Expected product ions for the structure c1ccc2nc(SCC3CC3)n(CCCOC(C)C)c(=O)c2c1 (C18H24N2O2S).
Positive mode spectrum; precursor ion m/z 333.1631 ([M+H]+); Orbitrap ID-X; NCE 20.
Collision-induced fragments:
55.0541/0.087 C4H7+
59.0490/0.035 C3H7O+
101.0959/0.025 C6H13O+
219.0589/0.644 C11H11N2OS+
233.0746/0.058 C12H13N2OS+
273.1060/1.000 C15H17N2OS+
291.1166/0.208 C15H19N2O2S+
333.1632/0.569 C18H25N2O2S+
